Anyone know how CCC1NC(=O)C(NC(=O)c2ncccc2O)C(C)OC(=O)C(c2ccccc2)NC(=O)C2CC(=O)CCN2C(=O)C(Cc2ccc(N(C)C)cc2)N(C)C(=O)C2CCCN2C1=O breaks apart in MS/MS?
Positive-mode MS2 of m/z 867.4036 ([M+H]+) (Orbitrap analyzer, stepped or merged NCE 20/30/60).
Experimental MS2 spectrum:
	m_z=134.0962, y=100
	m_z=177.0658, y=34
	m_z=205.0608, y=40
	m_z=274.1915, y=14
	m_z=290.1137, y=38
	m_z=481.1707, y=12
	m_z=566.2243, y=10
	m_z=663.2772, y=11
